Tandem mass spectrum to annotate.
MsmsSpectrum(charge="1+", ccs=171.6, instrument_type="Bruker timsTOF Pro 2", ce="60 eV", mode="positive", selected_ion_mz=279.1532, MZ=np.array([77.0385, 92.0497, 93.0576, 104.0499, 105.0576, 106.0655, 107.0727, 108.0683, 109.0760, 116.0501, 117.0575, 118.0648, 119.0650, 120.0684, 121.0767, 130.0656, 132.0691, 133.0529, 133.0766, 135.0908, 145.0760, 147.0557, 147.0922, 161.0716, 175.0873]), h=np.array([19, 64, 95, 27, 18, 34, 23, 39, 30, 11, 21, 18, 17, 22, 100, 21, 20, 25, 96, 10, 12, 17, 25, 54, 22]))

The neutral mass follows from [M+H]+ as 279.1532 - 1.0073 = 278.1459 Da.
A 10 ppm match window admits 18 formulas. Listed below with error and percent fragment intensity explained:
C12H23FN2O2S -1.8 ppm, 52%
C15H22N2OS +2.3 ppm, 100%
C10H17F3N6 -2.7 ppm, 59%
C8H19FN8S +7.8 ppm, 82%
Scoring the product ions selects C15H22N2OS (mass error +2.3 ppm, RDBE 6).
Peak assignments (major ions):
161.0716 C9H9N2O+, loss of C6H14S
133.0766 C8H9N2+, loss of C7H14OS
121.0767 C7H9N2+, loss of C8H14OS
108.0683 C6H8N2+, loss of C9H15OS
106.0655 C7H8N+, loss of C8H15NOS
93.0576 C6H7N+, loss of C9H16NOS
92.0497 C6H6N+, loss of C9H17NOS
Identified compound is N-[3-(azepan-1-yl)phenyl]-2-(methylsulfanyl)acetamide; C15H22N2OS; CSCC(=O)Nc1cccc(N2CCCCCC2)c1
